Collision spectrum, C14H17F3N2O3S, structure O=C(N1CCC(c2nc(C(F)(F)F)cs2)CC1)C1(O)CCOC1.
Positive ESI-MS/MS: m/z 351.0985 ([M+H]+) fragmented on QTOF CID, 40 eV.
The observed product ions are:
97.0286 [0.036], 192.0098 [0.098], 200.0346 [0.058], 205.0174 [0.031], 220.0409 [1.000], 235.0520 [0.099], 237.0675 [0.707], 263.0468 [0.248]
CCS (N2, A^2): 167.3
